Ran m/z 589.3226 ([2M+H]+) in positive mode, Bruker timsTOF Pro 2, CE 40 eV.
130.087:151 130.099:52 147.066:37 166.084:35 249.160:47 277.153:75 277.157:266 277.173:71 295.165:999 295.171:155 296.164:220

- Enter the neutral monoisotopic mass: 294.1580
- Formula: C15H22N2O4
- Functional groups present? carboxylic acid, amide, piperidine
- 2D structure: Cc1noc(C)c1C(C)CC(=O)N1CCCC(C(=O)O)C1
